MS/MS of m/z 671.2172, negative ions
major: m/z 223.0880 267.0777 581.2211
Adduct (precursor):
[M+HCOO]-
What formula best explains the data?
C31H32F2N4O8
What's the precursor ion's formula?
C32H33F2N4O10-
Anyone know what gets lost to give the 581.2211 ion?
C2H2O4
List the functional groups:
carboxylic acid; amide; alcohol; aniline nitrogen; carbamate; benzene ring; pyridine
Molecular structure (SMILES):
CC(=O)NCC1CN(c2ccc(OCC3(O)CCN(c4cc5c(cc4F)c(=O)c(C(=O)O)cn5C4CC4)CC3)c(F)c2)C(=O)O1
MS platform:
Orbitrap ID-X
Which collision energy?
20% (normalized)
